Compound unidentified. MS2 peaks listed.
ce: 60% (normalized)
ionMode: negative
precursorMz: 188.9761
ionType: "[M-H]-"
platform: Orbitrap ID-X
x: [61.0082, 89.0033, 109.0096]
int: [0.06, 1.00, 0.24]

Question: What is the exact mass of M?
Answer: 189.9833
Question: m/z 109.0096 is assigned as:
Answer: C6H2FO-
Question: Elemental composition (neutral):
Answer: C7H4ClFO3
Question: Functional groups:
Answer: carboxylic acid, phenol, benzene ring, aryl fluoride, aryl chloride
Question: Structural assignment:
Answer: c1(O)c(Cl)cc(F)cc1C(=O)O
